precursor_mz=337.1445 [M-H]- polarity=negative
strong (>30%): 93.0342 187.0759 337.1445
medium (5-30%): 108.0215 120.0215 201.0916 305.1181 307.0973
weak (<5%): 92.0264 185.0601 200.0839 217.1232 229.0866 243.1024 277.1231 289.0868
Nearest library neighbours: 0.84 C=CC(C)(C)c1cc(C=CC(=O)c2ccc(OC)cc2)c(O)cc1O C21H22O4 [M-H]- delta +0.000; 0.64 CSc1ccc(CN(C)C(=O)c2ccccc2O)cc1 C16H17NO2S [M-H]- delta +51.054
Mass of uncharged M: 338.1518
What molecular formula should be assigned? C21H22O4
Molecular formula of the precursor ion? C21H21O4-
Neutral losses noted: CH4O (methanol) to 305.1181
Classification: Phenylpropanoids and polyketides > Linear 1,3-diarylpropanoids
How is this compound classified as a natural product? Shikimates and Phenylpropanoids / Flavonoids
Does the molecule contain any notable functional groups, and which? ketone, phenol, methoxy, benzene ring
Elucidated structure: C=C(C)C(C)c1cc(C=CC(=O)c2ccc(O)cc2)c(OC)cc1O
Identify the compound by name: Licochalcone E
Instrument: Orbitrap ID-X
Energy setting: merged NCE 20/45/60
